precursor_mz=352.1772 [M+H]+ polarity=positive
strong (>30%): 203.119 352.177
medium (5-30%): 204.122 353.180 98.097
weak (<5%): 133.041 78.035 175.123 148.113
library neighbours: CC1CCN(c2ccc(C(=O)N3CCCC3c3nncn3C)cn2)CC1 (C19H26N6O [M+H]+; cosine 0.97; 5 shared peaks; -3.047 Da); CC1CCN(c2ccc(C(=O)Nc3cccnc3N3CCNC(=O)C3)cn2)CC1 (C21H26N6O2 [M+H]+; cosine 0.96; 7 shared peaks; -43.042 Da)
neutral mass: 351.1695
candidate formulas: C10H23FN9O2P (+0.8 ppm), C19H21N5O2 (+1.1 ppm), C16H25ClF3N3 (+2.9 ppm), C16H27F2NO3S (+5.6 ppm); 41 CHNOPSFCl formulas within 10 ppm
formula: C19H21N5O2
smiles: CC1CCN(c2ccc(C(=O)N3CC(=O)Nc4cnccc43)cn2)CC1
instrument: Bruker timsTOF Pro 2
collision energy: 20/40/60 eV combined
ccs: 193.0
